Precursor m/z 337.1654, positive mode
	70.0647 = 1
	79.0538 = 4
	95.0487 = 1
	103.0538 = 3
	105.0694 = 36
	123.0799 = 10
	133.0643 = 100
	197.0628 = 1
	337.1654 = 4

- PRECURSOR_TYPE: [M+H]+
- What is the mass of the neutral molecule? 336.1586
- Which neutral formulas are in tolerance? C19H20N4O2 (-1.5 ppm), C14H20F4N4O (+2.4 ppm), C18H24O6 (+2.5 ppm), C13H25ClF4N2O (-3.1 ppm), C13H26Cl2N6 (-4.4 ppm); 22 CHNOPSFCl formulas within 5 ppm
- What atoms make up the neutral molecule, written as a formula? C19H20N4O2
- Which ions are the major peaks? 133.0643 C9H9O+; 105.0694 C8H9+
- Molecular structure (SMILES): Cc1ccc(C)c(C(=O)N2CCN(c3nc4cccnc4o3)CC2)c1
- Name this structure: 1-(2,5-DIMETHYLBENZOYL)-4-{[1,3]OXAZOLO[5,4-B]PYRIDIN-2-YL}PIPERAZINE
- MS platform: Orbitrap ID-X
- Collision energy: merged NCE 20/30/60
